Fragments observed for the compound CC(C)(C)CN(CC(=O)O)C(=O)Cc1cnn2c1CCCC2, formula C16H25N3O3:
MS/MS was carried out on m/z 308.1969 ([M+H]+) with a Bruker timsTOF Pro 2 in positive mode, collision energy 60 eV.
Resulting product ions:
peakList <- data.frame(moz = c(80.0507, 81.0464, 107.0613, 108.0815, 109.0892, 111.0562, 120.0816, 135.0924, 163.0876, 181.0978),
  y = c(4, 4, 49, 8, 9, 14, 2, 100, 4, 8),
  ion = c("C5H6N+", "C4H5N2+", "C6H7N2+", "C7H10N+", "C7H11N+", NA, "C8H10N+", "C8H11N2+", "C9H11N2O+", NA))
Collision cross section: 178.1
